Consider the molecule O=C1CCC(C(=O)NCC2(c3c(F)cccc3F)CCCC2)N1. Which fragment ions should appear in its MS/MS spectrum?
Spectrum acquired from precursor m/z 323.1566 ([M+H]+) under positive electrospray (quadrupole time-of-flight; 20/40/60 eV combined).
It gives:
Mz = [127.0364,323.1574,212.1256,84.0455,153.0518,195.0989,129.0666,141.0518,133.0456,101.0208,107.0298]
ab = [100,100,56,41,26,26,9,6,6,3,2]
ion = ["C7H5F2+","C17H21F2N2O2+","C12H16F2N+","C4H6NO+","C9H7F2+","C12H13F2+","C5H9N2O2+","C8H7F2+","","",""]
Ion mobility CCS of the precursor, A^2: 175.0
